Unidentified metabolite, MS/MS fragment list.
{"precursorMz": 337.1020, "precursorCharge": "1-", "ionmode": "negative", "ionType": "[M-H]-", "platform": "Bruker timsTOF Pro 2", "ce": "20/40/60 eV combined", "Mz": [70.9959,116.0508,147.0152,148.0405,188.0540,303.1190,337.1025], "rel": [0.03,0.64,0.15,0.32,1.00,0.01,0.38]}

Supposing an [M-H]- ion, M works out to 337.1020 + 1.0073 = 338.1093 Da.
At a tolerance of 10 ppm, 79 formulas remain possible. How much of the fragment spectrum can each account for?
C19H18N2O2S +1.1 ppm, 99%
C16H19FN2O3S -2.3 ppm, 99%
C9H16F2N8O2S +2.3 ppm, 99%
Equal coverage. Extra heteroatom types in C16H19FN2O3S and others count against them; C19H18N2O2S stands (+1.1 ppm, RDBE 12).
The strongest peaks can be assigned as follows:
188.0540 C11H10NS-, loss of C8H7NO2
148.0405 C8H6NO2-, loss of C11H11NS
116.0508 C8H6N-, loss of C11H11NO2S
Conclusion: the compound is O=C(Cc1csc(Cc2ccccc2)n1)NCc1cccc(O)c1, formula C19H18N2O2S.
